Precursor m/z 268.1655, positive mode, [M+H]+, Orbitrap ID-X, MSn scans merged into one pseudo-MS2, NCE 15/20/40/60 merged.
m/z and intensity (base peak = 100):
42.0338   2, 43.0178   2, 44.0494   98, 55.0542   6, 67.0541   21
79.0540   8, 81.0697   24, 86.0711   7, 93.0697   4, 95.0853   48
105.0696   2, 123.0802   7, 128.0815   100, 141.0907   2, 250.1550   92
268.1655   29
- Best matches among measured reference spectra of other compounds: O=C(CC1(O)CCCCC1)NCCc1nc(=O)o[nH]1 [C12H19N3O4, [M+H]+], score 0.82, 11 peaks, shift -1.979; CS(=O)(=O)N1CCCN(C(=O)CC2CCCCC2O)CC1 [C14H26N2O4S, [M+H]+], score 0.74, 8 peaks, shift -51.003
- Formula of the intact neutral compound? C13H21N3O3
- What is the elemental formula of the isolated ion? C13H22N3O3+
- Double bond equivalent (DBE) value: 5
- Which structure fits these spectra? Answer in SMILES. Cc1nc(CN(C)C(=O)CC2CCCCC2O)no1
